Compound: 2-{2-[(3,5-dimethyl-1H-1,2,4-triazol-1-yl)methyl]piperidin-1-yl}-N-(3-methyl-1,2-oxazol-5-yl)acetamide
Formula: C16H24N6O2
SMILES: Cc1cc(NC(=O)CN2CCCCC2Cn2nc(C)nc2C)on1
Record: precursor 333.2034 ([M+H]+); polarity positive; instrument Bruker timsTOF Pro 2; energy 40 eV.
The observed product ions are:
m/z 81.070|0.04 / 82.029|0.06 / 82.066|0.06 / 83.086|0.04 / 98.096|0.05 / 110.097|1.00 / 126.092|0.06 / 138.092|0.41 / 139.051|0.09 / 139.099|0.27 / 153.103|0.10 / 155.118|0.07 / 156.103|0.07 / 181.098|0.06 / 207.161|0.06 / 236.141|0.11
